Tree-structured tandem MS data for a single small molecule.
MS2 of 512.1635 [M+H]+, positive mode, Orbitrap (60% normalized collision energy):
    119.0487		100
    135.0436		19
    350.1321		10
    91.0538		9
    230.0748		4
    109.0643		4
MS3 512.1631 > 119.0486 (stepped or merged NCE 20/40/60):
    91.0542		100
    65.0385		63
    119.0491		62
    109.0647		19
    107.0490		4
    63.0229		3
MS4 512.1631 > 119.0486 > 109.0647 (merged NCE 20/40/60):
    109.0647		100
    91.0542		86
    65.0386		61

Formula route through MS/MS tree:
C29H26N3O4S+ -(C21H19N3O3S)-> C8H7O+
Question: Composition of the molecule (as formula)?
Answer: C29H25N3O4S
Question: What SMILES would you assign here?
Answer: Cc1ccccc1C(=O)N1CCc2cc(-c3nc(NC(=O)Cc4ccc5c(c4)OCO5)sc3C)ccc21
